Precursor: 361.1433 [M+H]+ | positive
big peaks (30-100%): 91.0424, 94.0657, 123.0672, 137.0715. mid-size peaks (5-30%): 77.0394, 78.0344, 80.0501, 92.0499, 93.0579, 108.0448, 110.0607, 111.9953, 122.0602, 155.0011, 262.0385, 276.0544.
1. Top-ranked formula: C18H21ClN4O2
2. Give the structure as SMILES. COc1cc(CNc2ncc(C(=O)N3CCCCC3)cc2Cl)ccn1
3. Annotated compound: 3-chloro-N-[(2-methoxypyridin-4-yl)methyl]-5-(piperidine-1-carbonyl)pyridin-2-amine
4. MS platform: Bruker timsTOF Pro 2
5. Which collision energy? 60 eV
6. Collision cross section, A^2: 194.2
